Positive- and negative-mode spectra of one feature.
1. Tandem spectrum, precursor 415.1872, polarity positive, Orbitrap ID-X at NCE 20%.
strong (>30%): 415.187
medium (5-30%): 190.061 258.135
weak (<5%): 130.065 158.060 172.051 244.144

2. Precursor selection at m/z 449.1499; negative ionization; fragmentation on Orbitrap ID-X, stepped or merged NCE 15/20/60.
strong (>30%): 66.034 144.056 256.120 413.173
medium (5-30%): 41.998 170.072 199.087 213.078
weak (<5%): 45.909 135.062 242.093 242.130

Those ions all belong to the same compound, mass 414.1799 from 415.1872 as [M+H]+, 414.1805 from 449.1499 as [M+Cl]-.
Question: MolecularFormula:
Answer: C23H22N6O2
Question: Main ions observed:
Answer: from the [M+H]+ precursor, 258.135 C13H16N5O+; 244.144 C14H18N3O+; 190.061 C9H8N3O2+
Question: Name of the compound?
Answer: 2-(1H-INDOL-3-YL)-1-{4-[5-(PYRIDIN-4-YL)-1H-PYRAZOLE-3-CARBONYL]PIPERAZIN-1-YL}ETHAN-1-ONE
Question: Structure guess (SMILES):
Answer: O=C(Cc1c[nH]c2ccccc12)N1CCN(C(=O)c2cc(-c3ccncc3)n[nH]2)CC1
